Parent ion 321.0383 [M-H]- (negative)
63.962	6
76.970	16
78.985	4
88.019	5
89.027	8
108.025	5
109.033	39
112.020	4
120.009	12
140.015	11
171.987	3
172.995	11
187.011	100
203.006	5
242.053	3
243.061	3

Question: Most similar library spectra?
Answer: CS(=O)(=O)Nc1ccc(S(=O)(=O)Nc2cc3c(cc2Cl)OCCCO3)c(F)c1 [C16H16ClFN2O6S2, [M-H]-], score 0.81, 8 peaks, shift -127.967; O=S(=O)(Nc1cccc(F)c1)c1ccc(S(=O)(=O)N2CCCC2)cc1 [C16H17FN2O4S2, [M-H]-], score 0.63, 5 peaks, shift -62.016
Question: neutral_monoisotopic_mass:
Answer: 322.0457
Question: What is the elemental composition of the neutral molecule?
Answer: C11H15FN2O4S2
Question: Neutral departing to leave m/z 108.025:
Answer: C5H11NO4S2
Question: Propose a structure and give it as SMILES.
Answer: CS(=O)(=O)Nc1ccc(S(=O)(=O)N2CCCC2)c(F)c1
Question: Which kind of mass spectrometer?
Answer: Orbitrap ID-X
Question: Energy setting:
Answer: 60% (normalized)
